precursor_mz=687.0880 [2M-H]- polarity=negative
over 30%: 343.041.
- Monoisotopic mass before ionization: 344.0478
- Provide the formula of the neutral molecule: C13H13FN2O6S
- Parent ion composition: C26H25F2N4O12S2-
- Instrument: Bruker timsTOF Pro 2
- Which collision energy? 20 eV
- CCS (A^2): 226.7
